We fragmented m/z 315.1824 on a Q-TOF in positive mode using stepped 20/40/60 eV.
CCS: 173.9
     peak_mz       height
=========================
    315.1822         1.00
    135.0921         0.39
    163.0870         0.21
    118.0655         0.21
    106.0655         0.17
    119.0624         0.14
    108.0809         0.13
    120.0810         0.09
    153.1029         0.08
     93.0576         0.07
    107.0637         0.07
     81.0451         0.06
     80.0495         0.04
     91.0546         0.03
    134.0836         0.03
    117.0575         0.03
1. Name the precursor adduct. [M+H]+
2. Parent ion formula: C17H23N4O2+
3. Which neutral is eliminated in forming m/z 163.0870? C8H12N2O
4. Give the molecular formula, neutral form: C17H22N4O2
5. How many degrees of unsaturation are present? 9
6. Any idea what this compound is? (2R,3R)-N-[(3-ethylpyridin-4-yl)methyl]-2-(1H-pyrazol-4-yl)oxane-3-carboxamide
7. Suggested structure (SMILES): CCc1cnccc1CNC(=O)C1CCCOC1c1cn[nH]c1
